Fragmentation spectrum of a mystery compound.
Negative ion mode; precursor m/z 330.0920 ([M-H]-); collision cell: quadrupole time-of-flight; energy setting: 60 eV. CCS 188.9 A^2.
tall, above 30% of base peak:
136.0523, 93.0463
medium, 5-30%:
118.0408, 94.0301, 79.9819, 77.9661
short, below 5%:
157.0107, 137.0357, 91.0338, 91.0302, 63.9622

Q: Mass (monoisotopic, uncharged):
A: 331.0991
Q: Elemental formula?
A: C16H17N3O3S
Q: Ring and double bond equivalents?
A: 10
Q: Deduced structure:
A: NS(=O)(=O)c1ccc(C(=O)NC2CCc3ccccc3C2)nc1
Q: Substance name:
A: 5-sulfamoyl-N-(1,2,3,4-tetrahydronaphthalen-2-yl)pyridine-2-carboxamide
